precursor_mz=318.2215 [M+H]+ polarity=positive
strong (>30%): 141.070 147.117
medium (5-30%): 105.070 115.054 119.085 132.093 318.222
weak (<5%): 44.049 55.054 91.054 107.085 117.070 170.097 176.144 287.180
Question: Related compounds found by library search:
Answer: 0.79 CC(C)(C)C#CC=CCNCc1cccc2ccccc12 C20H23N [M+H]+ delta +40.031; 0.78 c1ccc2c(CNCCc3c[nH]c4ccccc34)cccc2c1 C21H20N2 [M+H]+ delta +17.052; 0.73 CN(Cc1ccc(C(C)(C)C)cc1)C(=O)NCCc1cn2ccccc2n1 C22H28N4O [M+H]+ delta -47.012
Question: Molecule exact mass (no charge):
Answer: 317.2143
Question: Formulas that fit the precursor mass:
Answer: C23H27N (-0.4 ppm), C13H25F2N7 (+0.9 ppm), C15H31N3O2S (+1.7 ppm), C10H26F3N7O (-2.7 ppm); 6 CHNOPSFCl formulas within 5 ppm
Question: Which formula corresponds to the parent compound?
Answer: C23H27N
Question: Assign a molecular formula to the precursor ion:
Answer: C23H28N+
Question: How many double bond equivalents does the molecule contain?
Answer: 11
Question: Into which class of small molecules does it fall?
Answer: Benzenoids / Naphthalenes
Question: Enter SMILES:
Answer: CN(Cc1ccc(C(C)(C)C)cc1)Cc1cccc2ccccc12
Question: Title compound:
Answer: butenafine
Question: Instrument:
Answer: Orbitrap ID-X
Question: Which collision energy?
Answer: merged NCE 20/30/60
